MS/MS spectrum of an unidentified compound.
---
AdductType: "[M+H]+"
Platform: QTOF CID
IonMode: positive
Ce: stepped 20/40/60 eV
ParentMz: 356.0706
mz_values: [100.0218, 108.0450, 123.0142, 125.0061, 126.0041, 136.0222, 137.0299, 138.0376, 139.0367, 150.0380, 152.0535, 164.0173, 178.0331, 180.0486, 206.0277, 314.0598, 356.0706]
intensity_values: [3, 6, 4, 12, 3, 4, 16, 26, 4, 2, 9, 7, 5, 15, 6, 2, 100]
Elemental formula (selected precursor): C17H14N3O4S+
Which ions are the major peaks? 180.0486 C9H10NOS+, 164.0173 C8H6NOS+, 152.0535 C8H10NS+, 138.0376 C7H8NS+, 137.0299 C7H7NS+
Assignment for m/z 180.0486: C9H10NOS+
Give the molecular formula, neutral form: C17H13N3O4S
RDB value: 13
Substructures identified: amide; benzene ring; furan; thiazole
Inferred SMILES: Cc1ccc(-c2nc(C)c(C(=O)Nc3ccc4oc(=O)[nH]c4c3)s2)o1
